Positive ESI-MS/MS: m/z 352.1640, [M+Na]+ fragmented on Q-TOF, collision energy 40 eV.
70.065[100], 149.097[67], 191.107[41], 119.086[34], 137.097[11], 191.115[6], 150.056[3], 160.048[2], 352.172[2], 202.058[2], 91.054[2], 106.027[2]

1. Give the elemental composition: C18H23N3O3
2. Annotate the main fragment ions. 191.107 C12H15O2+; 149.097 C10H13O+; 70.065 C4H8N+
3. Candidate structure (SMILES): Cc1cc(C)c(C)c(OCCC(=O)N2CCCC2c2ncon2)c1
4. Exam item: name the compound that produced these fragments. 1-[2-(1,2,4-oxadiazol-3-yl)pyrrolidin-1-yl]-3-(2,3,5-trimethylphenoxy)propan-1-one
